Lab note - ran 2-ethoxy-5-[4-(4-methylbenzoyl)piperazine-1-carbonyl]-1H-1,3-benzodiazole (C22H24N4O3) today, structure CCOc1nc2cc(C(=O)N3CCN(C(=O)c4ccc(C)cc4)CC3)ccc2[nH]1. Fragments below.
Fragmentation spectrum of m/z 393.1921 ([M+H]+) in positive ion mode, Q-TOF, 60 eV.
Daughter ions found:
133.0407 (100, C7H5N2O+), 161.0357 (91, C8H5N2O2+), 91.0552 (33, C7H7+), 105.0457 (32, C6H5N2+), 119.0503 (22, C8H7O+), 189.0666 (2, C10H9N2O2+)
CCS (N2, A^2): 206.2
